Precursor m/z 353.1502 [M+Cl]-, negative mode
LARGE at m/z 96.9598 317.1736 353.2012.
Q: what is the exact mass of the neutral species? 318.1804
Which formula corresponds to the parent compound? C15H22N6O2
Can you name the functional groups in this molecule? urea, piperidine
Suggested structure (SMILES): CC(C)c1cc(NC(=O)N2CCC(Cn3ccnn3)CC2)no1
MS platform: Orbitrap ID-X
Which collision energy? stepped or merged NCE 15/20/60
